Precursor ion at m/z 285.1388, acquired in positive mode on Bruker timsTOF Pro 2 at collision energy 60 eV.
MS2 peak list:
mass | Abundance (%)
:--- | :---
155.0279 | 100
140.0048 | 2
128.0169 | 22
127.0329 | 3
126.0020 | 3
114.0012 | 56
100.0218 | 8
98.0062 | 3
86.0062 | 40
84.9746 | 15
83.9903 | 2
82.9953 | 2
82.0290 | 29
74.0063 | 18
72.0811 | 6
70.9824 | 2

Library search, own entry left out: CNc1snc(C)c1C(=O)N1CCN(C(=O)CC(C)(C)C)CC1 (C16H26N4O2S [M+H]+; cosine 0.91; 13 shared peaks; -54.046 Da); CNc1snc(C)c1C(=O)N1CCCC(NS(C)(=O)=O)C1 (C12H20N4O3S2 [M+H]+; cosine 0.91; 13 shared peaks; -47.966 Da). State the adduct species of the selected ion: [M+H]+. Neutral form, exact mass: 284.1307. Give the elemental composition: C12H20N4O2S. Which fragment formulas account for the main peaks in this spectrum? 155.0279 C6H7N2OS+; 128.0169 C5H6NOS+; 100.0218 C4H6NS+. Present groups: amide. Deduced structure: CNC(=O)C(NC(=O)c1c(C)nsc1NC)C(C)C.
